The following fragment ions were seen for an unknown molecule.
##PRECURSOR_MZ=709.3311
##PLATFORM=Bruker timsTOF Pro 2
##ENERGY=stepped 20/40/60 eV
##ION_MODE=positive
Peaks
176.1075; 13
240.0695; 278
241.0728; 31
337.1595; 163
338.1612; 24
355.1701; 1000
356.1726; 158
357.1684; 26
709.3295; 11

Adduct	[2M+H]+
Precursor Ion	C34H53N4O8S2+
Formula	C17H26N2O4S
Rdbe	6
Groups	amide, alcohol, sulfonamide, benzene ring, piperidine
Smiles	CC(C)CNS(=O)(=O)c1ccc(C(=O)N2CCC(C)C(O)C2)cc1
